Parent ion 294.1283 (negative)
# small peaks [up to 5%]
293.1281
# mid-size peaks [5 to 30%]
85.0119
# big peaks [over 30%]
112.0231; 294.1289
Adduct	[M-H]-
Formula	C14H21N3O2S
Name	1-[(1-acetylpiperidin-4-yl)methyl]-3-(5-methylthiophen-2-yl)urea
Smiles	CC(=O)N1CCC(CNC(=O)Nc2ccc(C)s2)CC1
Instrument	Bruker timsTOF Pro 2
Collision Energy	stepped 20/40/60 eV
Ccs	177.8
